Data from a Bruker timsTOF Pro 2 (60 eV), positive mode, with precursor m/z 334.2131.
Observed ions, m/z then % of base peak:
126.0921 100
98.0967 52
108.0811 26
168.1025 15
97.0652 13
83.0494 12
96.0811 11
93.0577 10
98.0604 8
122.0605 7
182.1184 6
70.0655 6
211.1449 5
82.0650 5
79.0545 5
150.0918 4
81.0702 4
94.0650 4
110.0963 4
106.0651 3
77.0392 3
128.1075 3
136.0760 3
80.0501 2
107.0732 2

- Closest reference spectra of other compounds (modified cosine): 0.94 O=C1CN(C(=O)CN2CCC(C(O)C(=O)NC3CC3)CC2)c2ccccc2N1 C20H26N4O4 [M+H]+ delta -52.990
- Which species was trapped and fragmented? [M+H]+
- What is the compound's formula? C18H27N3O3
- Top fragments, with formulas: 168.1025 C9H14NO2+, 126.0921 C7H12NO+, 108.0811 C7H10N+, 98.0967 C6H12N+, 97.0652 C6H9O+
- Suggested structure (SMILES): O=C(NC1CC1)C(O)C1CCN(Cc2noc3c2CCCC3)CC1
